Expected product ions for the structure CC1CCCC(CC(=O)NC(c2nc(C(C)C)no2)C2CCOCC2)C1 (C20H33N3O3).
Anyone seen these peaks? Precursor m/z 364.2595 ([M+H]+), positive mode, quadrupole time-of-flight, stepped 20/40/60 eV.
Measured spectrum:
strong (>30%): 69.0700 95.0859 97.0652 111.1173 114.0918 139.1123 226.1555 364.2602
medium (5-30%): 67.0543 79.0544 93.0702 121.1016 209.1285
weak (<5%): 77.0386 96.0810 97.1016 113.0713
Collision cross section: 193.6
